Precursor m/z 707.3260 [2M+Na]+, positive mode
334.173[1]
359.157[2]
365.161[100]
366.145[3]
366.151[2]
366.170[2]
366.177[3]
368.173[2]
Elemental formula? C18H22N4O3. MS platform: Bruker timsTOF Pro 2. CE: stepped 20/40/60 eV.
